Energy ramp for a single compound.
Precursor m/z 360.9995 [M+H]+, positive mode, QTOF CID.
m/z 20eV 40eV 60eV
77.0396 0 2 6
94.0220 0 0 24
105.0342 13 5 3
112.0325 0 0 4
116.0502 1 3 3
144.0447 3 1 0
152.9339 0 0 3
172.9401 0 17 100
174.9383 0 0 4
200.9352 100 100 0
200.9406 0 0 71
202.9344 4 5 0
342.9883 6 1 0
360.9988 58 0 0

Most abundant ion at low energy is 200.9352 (C7H3BrFO+); at high energy it is 172.9401 (C6H3BrF+).
{"formula": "C16H10BrFN2O2", "smiles": "O=C(Nc1cc(-c2ccccc2)on1)c1cc(F)ccc1Br", "name": "2-bromo-5-fluoro-N-(5-phenyl-1,2-oxazol-3-yl)benzamide"}
